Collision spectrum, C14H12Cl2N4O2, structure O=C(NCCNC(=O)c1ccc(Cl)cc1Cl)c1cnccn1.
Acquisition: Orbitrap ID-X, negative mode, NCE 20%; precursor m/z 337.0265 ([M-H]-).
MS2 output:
tall [over 30%]: [41.998,191.056,337.025]
medium [5 to 30%]: [144.961]
short [up to 5%]: [122.035]
